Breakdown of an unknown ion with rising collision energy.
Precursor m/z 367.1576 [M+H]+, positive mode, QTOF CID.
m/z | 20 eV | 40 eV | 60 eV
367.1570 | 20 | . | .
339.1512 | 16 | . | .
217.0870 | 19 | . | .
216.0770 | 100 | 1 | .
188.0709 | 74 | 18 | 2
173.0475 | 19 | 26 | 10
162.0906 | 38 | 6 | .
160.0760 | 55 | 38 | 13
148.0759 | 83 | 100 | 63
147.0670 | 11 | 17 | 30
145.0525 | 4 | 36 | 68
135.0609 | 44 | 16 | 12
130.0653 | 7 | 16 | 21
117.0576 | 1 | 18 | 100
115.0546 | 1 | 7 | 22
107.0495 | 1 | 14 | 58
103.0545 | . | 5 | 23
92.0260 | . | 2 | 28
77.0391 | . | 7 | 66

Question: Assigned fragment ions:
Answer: 217.0870 C11H10FN4+; 216.0770 C11H10N3O2+; 162.0906 C10H12NO+; 160.0760 C10H10NO+; 147.0670 C7H7N4+; 135.0609 C9H8F+; 130.0653 C9H8N+; 115.0546 C9H7+
Question: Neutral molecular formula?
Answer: C20H19FN4O2
Question: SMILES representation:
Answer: COc1cccc(-n2nnc(C(=O)NC3CC3c3cccc(F)c3)c2C)c1
Question: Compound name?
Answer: N-[2-(3-fluorophenyl)cyclopropyl]-1-(3-methoxyphenyl)-5-methyl-1H-1,2,3-triazole-4-carboxamide
